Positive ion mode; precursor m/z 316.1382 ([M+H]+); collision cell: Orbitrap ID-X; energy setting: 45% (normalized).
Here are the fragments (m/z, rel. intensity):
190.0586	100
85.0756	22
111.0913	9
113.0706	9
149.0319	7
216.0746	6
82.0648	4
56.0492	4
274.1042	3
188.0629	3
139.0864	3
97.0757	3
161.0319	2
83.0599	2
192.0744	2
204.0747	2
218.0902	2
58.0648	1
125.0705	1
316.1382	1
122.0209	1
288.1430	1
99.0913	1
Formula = C13H16F3N5O
Smiles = Cc1nc(N2CC(N3CCNC(=O)C3)C2)cc(C(F)(F)F)n1
